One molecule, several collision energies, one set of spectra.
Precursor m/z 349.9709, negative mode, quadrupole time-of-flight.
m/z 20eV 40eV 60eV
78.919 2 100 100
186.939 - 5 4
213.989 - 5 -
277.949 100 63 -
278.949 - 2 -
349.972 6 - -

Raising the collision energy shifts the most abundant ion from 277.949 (C8H9BrNO3S-) to 78.919 (Br-).
{"adduct": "[M-H]-", "fragments": "277.949 C8H9BrNO3S-, 78.919 Br-", "formula": "C11H14BrNO5S", "smiles": "CN(CCC(=O)O)S(=O)(=O)c1cc(Br)cc(OC)c1"}
